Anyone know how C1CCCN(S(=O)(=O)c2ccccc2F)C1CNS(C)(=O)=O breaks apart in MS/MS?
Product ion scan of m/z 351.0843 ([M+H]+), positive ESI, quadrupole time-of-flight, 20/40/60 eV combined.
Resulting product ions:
strong (>30%): 351.085 [C13H20FN2O4S2+] 158.992 [C6H4FO2S+] 256.081 [C12H15FNO2S+]
medium (5-30%): 95.030 [C6H4F+] 202.034 [C8H9FNO2S+] 188.019 84.081 [C5H10N+] 96.081 [C6H10N+] 113.108 [C6H13N2+]
weak (<5%): 82.066 [C5H8N+] 270.084 191.086 [C7H15N2O2S+] 111.092 [C6H11N2+] 123.036 75.023 [C6H3+]
